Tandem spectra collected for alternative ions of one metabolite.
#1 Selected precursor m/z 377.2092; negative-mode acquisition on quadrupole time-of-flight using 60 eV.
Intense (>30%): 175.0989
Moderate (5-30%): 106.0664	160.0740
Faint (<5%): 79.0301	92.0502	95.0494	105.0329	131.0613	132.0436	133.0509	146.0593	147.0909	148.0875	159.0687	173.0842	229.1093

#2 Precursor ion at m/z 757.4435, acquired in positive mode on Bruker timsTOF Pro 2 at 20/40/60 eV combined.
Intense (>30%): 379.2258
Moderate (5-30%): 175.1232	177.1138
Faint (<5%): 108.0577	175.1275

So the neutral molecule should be 378.2165 from 377.2092 as [M-H]-; 378.2181 from 757.4435 as [2M+H]+.
Question: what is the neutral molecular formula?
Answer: C21H26N6O
Question: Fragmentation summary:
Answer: from the [2M+H]+ precursor, 379.2258 C21H27N6O+; 177.1138 C9H13N4+; 175.1232 C11H15N2+
Question: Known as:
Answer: N-[3-(propan-2-yl)-[1,2,4]triazolo[4,3-a]pyridin-6-yl]-1-[(pyridin-4-yl)methyl]piperidine-2-carboxamide
Question: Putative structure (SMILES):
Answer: CC(C)c1nnc2ccc(NC(=O)C3CCCCN3Cc3ccncc3)cn12
